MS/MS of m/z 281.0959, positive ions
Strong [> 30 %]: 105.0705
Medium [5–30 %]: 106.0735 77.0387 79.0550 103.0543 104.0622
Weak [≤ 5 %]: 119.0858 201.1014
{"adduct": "[M+H]+", "neutral_mass": "280.0882", "formula": "C13H16N2O3S", "fragments": "105.0705 C8H9+, 104.0622 C8H8+, 103.0543 C8H7+, 79.0550 C6H7+, 77.0387 C6H5+", "smiles": "CCc1nnc(CS(=O)(=O)Cc2ccccc2C)o1", "instrument": "Bruker timsTOF Pro 2", "collision_energy": "40 eV", "ccs": "156.7"}
